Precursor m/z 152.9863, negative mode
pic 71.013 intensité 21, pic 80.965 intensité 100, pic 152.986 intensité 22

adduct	[M-H]-
formula	C3H6O5S
precursor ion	C3H5O5S-
fragments	80.965 HO3S-; 71.013 C3H3O2-
groups	carboxylic acid; sulfonic acid
smiles	O=C(O)CCS(=O)(=O)O
name	3-Sulfopropanoic acid
instrument	Orbitrap ID-X
collision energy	30% (normalized)
